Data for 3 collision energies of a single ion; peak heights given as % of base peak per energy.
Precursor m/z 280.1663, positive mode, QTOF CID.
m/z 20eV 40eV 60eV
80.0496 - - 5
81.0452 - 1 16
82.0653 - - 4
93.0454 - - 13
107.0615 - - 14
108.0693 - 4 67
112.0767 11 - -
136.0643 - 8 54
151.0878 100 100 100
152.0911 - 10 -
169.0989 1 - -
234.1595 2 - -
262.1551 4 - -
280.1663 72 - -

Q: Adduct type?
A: [M+H]+
Q: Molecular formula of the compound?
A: C14H21N3O3
Q: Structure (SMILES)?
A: C(C)(C)c1cc(C(=O)N2CCC(C(=O)O)CC2)nn1C
Q: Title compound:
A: 1-[1-methyl-5-(propan-2-yl)-1H-pyrazole-3-carbonyl]piperidine-4-carboxylic acid
